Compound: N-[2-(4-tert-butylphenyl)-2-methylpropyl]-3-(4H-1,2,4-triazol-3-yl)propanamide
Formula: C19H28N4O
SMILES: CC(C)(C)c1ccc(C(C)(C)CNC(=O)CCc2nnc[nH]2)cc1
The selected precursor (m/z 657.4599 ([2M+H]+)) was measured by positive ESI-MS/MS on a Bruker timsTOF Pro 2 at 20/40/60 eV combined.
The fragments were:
m_z:96.0581; ab:2
m_z:124.0510; ab:16
m_z:147.1169; ab:3
m_z:189.1647; ab:16
m_z:206.1918; ab:5
m_z:329.2339; ab:100
Ion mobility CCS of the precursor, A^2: 277.4
